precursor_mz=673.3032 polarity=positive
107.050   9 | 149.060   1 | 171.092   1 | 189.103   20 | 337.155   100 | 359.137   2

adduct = [2M+H]+
neutral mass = 336.1474
formula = C20H20N2O3
diagnostic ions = 107.050 = hydroxybenzyl
rdbe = 12
smiles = N#Cc1cccc(C2CN(C(=O)CCc3ccc(O)cc3)CCO2)c1
instrument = Bruker timsTOF Pro 2
collision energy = 40 eV
ccs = 248.1
